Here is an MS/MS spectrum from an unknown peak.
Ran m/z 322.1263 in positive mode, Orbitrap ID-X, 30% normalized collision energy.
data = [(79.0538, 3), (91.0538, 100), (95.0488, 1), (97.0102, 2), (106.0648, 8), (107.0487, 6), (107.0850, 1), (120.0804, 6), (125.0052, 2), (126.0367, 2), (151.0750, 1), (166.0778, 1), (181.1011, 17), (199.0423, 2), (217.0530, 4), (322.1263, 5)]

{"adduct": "[M+H]+", "fragments": "181.1011 C14H13+; 120.0804 C8H10N+; 106.0648 C7H8N+; 91.0538 C7H7+", "formula": "C20H19NOS", "name": "N,N-dibenzyl-2-(2-thienyl)acetamide", "smiles": "O=C(Cc1cccs1)N(Cc1ccccc1)Cc1ccccc1"}
